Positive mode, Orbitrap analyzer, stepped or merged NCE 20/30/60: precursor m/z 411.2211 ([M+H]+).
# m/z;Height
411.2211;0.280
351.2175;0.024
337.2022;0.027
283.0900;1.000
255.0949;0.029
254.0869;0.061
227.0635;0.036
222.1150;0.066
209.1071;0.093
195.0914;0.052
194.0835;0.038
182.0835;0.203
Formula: C23H30N4OS
Groups: amide; tertiary amine; aniline nitrogen; thioether; benzene ring; pyridine; piperazine
Smiles: CCCN1CCN(C(=O)c2ccc(-c3ccc(N4CCSCC4)nc3)cc2)CC1
Name: 4-{5-[4-(4-PROPYLPIPERAZINE-1-CARBONYL)PHENYL]PYRIDIN-2-YL}THIOMORPHOLINE
